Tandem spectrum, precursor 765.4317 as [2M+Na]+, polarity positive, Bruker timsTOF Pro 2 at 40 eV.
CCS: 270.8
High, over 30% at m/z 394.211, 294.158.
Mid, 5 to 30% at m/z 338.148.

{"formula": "C21H29N3O3", "fragments": "394.211 C21H29N3NaO3+; 338.148 C17H21N3NaO3+; 294.158 C16H21N3NaO+", "groups": "amide; carbamate; benzene ring; indole; piperazine", "smiles": "CCCn1cc(C(=O)N2CCN(C(=O)OC(C)(C)C)CC2)c2ccccc21", "name": "tert-butyl 4-(1-propyl-1H-indole-3-carbonyl)piperazine-1-carboxylate"}
